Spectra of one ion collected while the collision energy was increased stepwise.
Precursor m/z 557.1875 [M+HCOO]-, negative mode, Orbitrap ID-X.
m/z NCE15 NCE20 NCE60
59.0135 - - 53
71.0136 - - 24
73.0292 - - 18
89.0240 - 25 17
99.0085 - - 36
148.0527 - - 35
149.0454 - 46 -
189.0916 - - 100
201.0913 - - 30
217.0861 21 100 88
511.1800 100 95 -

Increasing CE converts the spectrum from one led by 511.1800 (C24H31O12-) to one led by 189.0916 (C12H13O2-).
Question: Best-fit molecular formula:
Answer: C24H32O12
Question: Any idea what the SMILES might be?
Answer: C=C(COC1OC(COC2OCC(O)(CO)C2O)C(O)C(O)C1O)C1Cc2cc(C(C)=O)ccc2O1
